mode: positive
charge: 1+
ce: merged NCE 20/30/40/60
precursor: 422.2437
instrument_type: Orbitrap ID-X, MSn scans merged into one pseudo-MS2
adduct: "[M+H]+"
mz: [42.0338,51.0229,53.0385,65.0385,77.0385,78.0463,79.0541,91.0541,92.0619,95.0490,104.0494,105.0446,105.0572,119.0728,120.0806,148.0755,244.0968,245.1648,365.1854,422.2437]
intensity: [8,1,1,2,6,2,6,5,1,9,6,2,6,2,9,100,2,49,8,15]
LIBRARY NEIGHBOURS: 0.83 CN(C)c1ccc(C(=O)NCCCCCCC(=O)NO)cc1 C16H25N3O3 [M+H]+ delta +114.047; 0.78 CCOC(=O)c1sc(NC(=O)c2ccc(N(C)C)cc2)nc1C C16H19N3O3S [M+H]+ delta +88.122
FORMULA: C25H31N3O3
FRAGMENTS: 245.1648 C15H21N2O+; 148.0755 C9H10NO+; 120.0806 C8H10N+; 95.0490 C6H7O+; 42.0338 C2H4N+
DIAGNOSTIC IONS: 77.0385 = phenyl
GROUPS: amide, aniline nitrogen, benzene ring, piperidine
SMILES: CN(C)c1ccc(C(=O)N2CCCC(COc3ccc(C(=O)NC4CC4)cc3)C2)cc1
NAME: N-CYCLOPROPYL-4-({1-[4-(DIMETHYLAMINO)BENZOYL]PIPERIDIN-3-YL}METHOXY)BENZAMIDE
